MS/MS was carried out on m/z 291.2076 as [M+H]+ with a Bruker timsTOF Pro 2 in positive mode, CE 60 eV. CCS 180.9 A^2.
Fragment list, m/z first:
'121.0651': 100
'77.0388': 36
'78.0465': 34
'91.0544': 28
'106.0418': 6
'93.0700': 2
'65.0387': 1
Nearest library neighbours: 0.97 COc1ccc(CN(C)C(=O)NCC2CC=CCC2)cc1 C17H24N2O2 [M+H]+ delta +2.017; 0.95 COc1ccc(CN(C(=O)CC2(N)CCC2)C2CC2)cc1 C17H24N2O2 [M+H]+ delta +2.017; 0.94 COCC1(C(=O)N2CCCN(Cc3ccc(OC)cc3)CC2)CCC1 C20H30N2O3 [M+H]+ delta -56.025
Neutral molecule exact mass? 290.1994
Formulas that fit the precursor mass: C17H26N2O2 (+3.1 ppm), C16H31ClO2 (-3.2 ppm), C12H27ClN6 (+6.0 ppm), C14H30N2O2S (-8.5 ppm); 9 CHNOPSFCl formulas within 10 ppm
Elemental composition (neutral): C17H26N2O2
What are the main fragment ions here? 121.0651 C8H9O+, 106.0418 C7H6O+, 91.0544 C7H7+, 78.0465 C6H6+, 77.0388 C6H5+
Assigned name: N-cyclohexyl-3-{[(4-methoxyphenyl)methyl]amino}propanamide
Inferred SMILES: COc1ccc(CNCCC(=O)NC2CCCCC2)cc1
